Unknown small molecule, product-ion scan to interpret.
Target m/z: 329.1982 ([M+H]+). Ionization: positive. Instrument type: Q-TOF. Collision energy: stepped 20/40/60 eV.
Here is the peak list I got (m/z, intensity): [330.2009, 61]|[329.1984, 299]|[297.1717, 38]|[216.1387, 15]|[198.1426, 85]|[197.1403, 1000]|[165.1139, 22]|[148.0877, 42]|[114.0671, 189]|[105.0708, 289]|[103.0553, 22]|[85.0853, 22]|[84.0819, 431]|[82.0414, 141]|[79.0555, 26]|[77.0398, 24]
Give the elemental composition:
C18H24N4O2
Structure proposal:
Cc1ccccc1CC(=O)N1CCCCC1c1nc(COC)n[nH]1
